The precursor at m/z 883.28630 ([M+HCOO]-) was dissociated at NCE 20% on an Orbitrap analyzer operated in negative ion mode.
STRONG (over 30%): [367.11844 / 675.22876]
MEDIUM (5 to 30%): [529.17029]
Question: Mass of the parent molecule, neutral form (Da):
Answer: 838.2895
Question: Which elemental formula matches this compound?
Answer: C39H50O20
Question: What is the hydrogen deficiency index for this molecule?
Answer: 15
Question: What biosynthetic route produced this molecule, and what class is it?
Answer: Shikimates and Phenylpropanoids / Flavonoids
Question: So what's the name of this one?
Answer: Epimedin A1
Question: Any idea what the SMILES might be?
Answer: COc1ccc(-c2oc3c(CC=C(C)C)c(OC4OC(CO)C(O)C(O)C4O)cc(O)c3c(=O)c2OC2OC(C)C(O)C(OC3OC(CO)C(O)C(O)C3O)C2O)cc1
Question: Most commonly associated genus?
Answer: Vancouveria
